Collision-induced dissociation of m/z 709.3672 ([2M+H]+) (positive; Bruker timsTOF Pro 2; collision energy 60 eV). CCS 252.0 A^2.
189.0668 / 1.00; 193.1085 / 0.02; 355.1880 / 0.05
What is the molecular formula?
C18H22N6O2
Major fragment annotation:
355.1880 C18H23N6O2+, 189.0668 C10H9N2O2+
Structure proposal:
CCn1c(=O)[nH]c2cc(C(=O)N3CCC(c4nncn4C)CC3)ccc21
